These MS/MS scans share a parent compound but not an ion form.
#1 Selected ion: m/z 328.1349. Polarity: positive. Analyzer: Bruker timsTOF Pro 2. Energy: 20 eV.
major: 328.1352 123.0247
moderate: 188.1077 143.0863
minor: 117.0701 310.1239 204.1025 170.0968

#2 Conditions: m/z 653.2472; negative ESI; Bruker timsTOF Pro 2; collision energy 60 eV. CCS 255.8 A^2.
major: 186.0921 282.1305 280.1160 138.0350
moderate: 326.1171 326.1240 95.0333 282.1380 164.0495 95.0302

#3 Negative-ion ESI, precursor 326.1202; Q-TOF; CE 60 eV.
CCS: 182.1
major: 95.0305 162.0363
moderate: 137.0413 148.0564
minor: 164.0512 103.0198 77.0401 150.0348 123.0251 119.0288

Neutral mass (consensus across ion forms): 327.1276 from 328.1349 as [M+H]+, 327.1272 from 653.2472 as [2M-H]-, 327.1275 from 326.1202 as [M-H]-
- Molecular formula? C19H18FNO3
- Major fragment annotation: from the [2M-H]- precursor, 282.1305 C18H17FNO-, 186.0921 C12H12NO-, 138.0350 C10H4N-, 95.0302 C6H4F-
- Can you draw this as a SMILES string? C1(c2ccccc2C(=O)O)CCN(C(=O)c2ccc(F)cc2)CC1
